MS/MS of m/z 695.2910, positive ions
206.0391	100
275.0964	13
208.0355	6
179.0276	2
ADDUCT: [2M+H]+
NEUTRAL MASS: 347.1416
FORMULA: C16H21N5O2S
PRECURSOR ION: C32H43N10O4S2+
FRAGMENTS: 275.0964 C13H15N4OS+, 206.0391 C9H8N3OS+
GROUPS: amide, pyrrolidine, pyrazole, thiazole
SMILES: CCc1csc(-n2cc(C(=O)N3CCCC3C(=O)N(C)C)cn2)n1
INSTRUMENT: Bruker timsTOF Pro 2
COLLISION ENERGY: 60 eV
CCS: 253.4
